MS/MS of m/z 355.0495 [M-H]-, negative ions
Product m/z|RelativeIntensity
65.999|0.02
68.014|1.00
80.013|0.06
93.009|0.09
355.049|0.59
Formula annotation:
C14H11F3N4O2S
Putative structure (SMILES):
CC(Nc1nnc(-c2ccon2)s1)c1ccc(OC(F)(F)F)cc1
Identify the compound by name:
5-(1,2-oxazol-3-yl)-N-{1-[4-(trifluoromethoxy)phenyl]ethyl}-1,3,4-thiadiazol-2-amine
Instrument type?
Bruker timsTOF Pro 2
Collision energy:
20 eV
Collision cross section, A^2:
180.1
